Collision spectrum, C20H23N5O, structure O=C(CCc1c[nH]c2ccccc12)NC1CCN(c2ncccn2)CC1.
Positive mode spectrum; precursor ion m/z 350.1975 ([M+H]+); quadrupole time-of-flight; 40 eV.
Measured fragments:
m=108.0558;h=53
m=130.0656;h=100
m=134.0716;h=22
m=162.1030;h=70
m=179.1288;h=3
CCS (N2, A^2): 173.5
